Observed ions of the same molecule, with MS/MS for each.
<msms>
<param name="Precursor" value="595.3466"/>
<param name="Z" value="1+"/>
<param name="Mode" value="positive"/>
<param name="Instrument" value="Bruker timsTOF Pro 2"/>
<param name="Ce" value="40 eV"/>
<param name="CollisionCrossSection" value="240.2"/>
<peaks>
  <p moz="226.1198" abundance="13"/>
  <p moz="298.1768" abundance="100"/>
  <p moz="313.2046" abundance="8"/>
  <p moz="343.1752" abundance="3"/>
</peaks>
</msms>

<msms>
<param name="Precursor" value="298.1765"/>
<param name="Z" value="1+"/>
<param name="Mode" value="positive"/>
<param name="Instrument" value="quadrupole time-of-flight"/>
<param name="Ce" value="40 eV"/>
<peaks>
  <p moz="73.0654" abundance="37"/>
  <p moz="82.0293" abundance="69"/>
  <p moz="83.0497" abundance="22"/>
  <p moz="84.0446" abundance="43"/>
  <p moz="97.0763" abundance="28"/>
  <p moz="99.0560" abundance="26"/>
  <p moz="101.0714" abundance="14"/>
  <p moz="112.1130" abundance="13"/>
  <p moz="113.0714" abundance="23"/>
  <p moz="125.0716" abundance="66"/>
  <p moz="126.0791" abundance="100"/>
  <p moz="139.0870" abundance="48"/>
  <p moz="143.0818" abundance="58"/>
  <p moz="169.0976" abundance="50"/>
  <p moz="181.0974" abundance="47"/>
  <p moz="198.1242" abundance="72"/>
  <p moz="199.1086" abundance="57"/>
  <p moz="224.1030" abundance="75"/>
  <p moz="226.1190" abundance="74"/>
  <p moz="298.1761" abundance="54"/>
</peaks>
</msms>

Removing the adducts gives 297.1697 from 595.3466 as [2M+H]+; 297.1692 from 298.1765 as [M+H]+.
Elemental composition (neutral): C14H23N3O4
Peak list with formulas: from the [M+H]+ precursor, 226.1190 C10H16N3O3+, 224.1030 C10H14N3O3+, 198.1242 C9H16N3O2+, 126.0791 C6H10N2O+, 82.0293 C4H4NO+
Structure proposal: CC(C)c1nnc(COC2CN(C(=O)C(O)C(C)C)C2)o1
